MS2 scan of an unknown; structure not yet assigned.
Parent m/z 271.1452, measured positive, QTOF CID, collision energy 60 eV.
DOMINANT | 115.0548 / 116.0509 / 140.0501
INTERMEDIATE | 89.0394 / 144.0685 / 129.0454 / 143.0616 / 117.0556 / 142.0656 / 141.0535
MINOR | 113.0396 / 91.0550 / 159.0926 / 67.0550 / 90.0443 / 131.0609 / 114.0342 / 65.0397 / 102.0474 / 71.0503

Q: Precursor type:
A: [M+H]+
Q: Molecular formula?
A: C16H18N2O2
Q: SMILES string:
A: N#Cc1cccc(C2(NC(=O)CCC3CCO3)CC2)c1
